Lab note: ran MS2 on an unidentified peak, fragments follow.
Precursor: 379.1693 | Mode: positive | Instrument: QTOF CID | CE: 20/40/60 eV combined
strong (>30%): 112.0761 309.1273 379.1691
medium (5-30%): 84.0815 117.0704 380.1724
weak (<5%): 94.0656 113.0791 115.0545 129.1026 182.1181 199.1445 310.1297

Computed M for [M+H]+: 379.1693 - 1.0073 = 378.1620
Formula: C19H26N2O4S, +1.8 ppm, RDBE 8 (one of 96 candidates at 10 ppm).
Explaining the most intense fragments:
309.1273 C15H21N2O3S+, loss of C4H6O
182.1181 C10H16NO2+, loss of C9H11NO2S
117.0704 C9H9+, loss of C10H18N2O4S
112.0761 C6H10NO+, loss of C13H17NO3S
84.0815 C5H10N+, loss of C14H17NO4S; tetrahydropyridinium (piperidine type)
In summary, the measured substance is CC(C)C(=O)N1CCC(C(=O)NC2CS(=O)(=O)Cc3ccccc32)CC1, of composition C19H26N2O4S.
Isomeric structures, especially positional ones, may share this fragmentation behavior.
